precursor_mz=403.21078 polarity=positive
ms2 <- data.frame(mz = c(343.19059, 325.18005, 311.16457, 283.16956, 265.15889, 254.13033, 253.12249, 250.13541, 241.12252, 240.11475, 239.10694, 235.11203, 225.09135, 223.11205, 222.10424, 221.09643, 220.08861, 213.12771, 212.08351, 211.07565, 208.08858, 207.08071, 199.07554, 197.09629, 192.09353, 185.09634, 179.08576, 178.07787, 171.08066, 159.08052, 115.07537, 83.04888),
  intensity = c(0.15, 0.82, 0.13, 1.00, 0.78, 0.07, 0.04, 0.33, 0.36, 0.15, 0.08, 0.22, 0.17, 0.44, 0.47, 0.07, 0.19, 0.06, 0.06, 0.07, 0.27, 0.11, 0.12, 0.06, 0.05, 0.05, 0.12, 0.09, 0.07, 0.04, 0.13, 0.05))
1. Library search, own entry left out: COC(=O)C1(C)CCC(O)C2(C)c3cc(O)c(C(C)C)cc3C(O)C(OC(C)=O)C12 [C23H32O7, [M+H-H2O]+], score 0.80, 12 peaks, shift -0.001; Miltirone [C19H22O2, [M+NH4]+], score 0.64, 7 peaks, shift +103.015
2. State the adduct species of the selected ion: [M+H-H2O]+
3. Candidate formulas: C23H32O7 (-1.7 ppm), C12H25F5N10O (+1.8 ppm), C20H33FO8 (-4.5 ppm), C18H36Cl2F2N2O2 (+4.5 ppm); 54 CHNOPSFCl formulas within 5 ppm
4. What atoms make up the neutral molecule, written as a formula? C23H32O7
5. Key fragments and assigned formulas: 325.18005 C21H25O3+, 283.16956 C19H23O2+, 265.15889 C19H21O+, 223.11205 C16H15O+, 222.10424 C16H14O+
6. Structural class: Prenol lipids / Diterpenoids
7. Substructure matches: ester; phenol; alcohol; methoxy; benzene ring
8. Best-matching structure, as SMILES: CC(C)c1cc(O)c2c(c1)C(O)C(OC(C)=O)C1C(C)(C(=O)OC)CCC(O)C21C
9. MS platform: Orbitrap ID-X, MSn scans merged into one pseudo-MS2
10. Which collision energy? merged NCE 15/20/40/60
